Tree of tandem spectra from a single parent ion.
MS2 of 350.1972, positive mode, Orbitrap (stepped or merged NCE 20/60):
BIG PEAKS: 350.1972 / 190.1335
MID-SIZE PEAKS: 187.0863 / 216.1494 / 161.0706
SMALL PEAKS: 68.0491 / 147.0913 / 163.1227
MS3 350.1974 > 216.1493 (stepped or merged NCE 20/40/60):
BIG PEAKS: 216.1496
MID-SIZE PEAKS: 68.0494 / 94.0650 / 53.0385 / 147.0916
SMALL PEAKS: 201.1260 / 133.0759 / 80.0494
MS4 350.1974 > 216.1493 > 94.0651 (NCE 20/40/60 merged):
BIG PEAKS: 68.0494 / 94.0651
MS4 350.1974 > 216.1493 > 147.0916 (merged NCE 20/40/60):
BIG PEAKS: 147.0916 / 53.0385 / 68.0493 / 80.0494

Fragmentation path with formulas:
C20H24N5O+ -(C7H6N2O)-> C13H18N3+ -(C4H7N)-> C9H11N2+
adduct: [M+H]+
formula: C20H23N5O
smiles: CCc1cc(N2CCN(c3nc4ccccc4o3)CC2)nc(C2CC2)n1
